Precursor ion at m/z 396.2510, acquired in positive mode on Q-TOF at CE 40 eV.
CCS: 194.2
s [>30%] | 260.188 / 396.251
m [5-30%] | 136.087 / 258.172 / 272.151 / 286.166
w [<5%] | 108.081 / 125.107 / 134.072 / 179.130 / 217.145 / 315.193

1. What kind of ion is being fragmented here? [M+H]+
2. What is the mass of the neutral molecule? 395.2434
3. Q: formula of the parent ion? C21H30N7O+
4. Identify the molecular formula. C21H29N7O
5. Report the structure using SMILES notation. C(NC(=O)N1CCc2nnc(N3CC4CN(C)CC4C3)cc2C1)C1(CC#N)CC1
